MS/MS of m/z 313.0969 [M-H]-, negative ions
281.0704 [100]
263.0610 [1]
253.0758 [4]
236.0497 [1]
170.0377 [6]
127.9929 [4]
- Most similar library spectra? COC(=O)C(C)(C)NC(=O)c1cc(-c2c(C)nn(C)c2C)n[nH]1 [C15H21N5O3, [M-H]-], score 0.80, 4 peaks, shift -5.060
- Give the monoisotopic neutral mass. 314.1033
- What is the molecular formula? C14H19ClN2O4
- Annotated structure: COC(=O)CCCNC(=O)c1cnc(OC(C)C)c(Cl)c1
- Instrument: Bruker timsTOF Pro 2
- Collision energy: 20 eV
- CCS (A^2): 182.9
